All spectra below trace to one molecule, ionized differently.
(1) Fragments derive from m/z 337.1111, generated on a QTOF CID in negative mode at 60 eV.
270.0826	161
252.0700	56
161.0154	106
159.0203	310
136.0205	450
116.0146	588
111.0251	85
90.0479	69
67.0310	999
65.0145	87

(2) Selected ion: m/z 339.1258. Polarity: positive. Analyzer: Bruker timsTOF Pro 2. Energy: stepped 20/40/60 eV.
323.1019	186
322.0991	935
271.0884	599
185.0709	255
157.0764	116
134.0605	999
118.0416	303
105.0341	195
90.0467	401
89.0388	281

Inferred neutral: 338.1184 from 337.1111 as [M-H]-; 338.1185 from 339.1258 as [M+H]+
Question: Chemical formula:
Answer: C18H15FN4O2
Question: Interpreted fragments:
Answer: from the [M+H]+ precursor, 322.0991 C18H13FN3O2+, 271.0884 C15H12FN2O2+, 185.0709 C11H9N2O+, 134.0605 C8H8NO+, 89.0388 C7H5+
Question: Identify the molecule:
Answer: 2-fluoro-4-{4-[(1H-pyrazol-1-yl)methyl]benzamido}benzamide
Question: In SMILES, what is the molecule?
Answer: O=C(N)c1ccc(NC(=O)c2ccc(Cn3cccn3)cc2)cc1F
